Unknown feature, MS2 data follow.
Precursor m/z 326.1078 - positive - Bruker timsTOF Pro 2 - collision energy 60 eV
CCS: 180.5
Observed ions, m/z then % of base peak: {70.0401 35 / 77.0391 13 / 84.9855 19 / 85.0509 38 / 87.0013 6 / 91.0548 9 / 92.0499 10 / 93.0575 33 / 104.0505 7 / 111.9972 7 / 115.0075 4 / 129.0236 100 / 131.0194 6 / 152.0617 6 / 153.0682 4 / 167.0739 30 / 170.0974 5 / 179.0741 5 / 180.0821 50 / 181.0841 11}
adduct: [M+H]+
formula: C16H15N5OS
smiles: Nc1nnc(SCC(=O)Nc2ccc(-c3ccccc3)cc2)[nH]1
name: 2-[(5-amino-4H-1,2,4-triazol-3-yl)sulfanyl]-N-{[1,1'-biphenyl]-4-yl}acetamide
